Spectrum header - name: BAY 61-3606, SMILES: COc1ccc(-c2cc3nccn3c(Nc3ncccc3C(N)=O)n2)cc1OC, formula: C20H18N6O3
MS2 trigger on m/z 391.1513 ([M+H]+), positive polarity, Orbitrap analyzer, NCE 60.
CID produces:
83.0604 91
121.0397 303
146.0351 164
163.0616 101
185.0712 228
187.0617 132
213.0663 999
214.0741 319
229.0977 455
238.0728 823
255.0881 116
256.0718 95
271.1198 82
301.0963 99
330.0988 416
358.0935 771
